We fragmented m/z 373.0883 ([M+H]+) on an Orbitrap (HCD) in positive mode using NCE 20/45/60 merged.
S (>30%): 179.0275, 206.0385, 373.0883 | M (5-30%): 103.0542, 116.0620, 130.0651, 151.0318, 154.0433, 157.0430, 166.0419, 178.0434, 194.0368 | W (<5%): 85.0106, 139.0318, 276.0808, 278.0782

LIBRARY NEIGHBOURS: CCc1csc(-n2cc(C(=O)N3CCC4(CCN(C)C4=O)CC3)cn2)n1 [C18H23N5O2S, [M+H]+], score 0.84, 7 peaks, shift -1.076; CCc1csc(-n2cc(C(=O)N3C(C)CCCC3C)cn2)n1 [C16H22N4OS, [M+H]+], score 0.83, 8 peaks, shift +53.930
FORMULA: C18H17ClN4OS
PRECURSOR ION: C18H18ClN4OS+
SMILES: CCc1csc(-n2cc(C(=O)N3CCc4c(Cl)cccc4C3)cn2)n1
